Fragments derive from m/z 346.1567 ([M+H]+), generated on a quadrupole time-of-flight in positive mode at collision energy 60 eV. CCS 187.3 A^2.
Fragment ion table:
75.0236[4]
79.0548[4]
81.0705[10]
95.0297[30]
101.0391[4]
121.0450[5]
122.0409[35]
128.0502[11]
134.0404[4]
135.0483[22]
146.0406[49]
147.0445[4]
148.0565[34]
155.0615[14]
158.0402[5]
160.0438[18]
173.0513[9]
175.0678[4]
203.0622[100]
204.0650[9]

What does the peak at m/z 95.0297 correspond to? C6H4F+. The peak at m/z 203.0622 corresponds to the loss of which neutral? C7H13NO2. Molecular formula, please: C18H20FN3O3. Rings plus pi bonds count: 10. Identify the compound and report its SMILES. c1cc(-n2cc(C)c(C(=O)NC3CCC(C(=O)O)CC3)n2)ccc1F.
